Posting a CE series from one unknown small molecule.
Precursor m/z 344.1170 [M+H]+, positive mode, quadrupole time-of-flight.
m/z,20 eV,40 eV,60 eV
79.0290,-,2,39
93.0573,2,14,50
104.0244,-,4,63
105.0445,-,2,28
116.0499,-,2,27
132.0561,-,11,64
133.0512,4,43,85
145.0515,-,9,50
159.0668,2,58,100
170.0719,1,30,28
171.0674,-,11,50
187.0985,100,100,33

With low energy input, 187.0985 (C10H11N4+) is the prominent product ion; with high energy input, 159.0668 (C8H7N4+) is.
1. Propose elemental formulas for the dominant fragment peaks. 187.0985 C10H11N4+; 171.0674 C9H7N4+; 170.0719 C10H8N3+; 159.0668 C8H7N4+; 145.0515 C7H5N4+; 133.0512 C6H5N4+; 132.0561 C7H6N3+; 105.0445 C6H5N2+
2. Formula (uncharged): C16H17N5O2S
3. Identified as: 1-(3-cyanopyrazin-2-yl)-N-phenylpiperidine-3-sulfonamide
4. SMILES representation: N#Cc1nccnc1N1CCCC(S(=O)(=O)Nc2ccccc2)C1
